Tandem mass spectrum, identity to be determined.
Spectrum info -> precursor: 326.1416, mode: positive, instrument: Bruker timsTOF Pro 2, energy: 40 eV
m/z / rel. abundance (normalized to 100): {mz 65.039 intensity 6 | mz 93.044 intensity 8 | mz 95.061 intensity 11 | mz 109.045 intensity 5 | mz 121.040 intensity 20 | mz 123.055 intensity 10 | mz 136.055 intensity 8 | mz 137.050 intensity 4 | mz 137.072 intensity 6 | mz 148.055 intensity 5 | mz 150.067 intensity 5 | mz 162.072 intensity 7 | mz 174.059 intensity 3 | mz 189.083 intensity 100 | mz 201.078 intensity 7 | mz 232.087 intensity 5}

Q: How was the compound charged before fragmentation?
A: [M+H]+
Q: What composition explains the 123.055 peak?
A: C6H7N2O+
Q: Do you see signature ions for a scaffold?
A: 109.045 = fluorobenzyl
Q: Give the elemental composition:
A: C17H16FN5O
Q: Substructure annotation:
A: amide, benzene ring, pyrazole, aryl fluoride
Q: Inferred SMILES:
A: Cc1nnccc1C(=O)NCCc1ccn(-c2ccc(F)cc2)n1
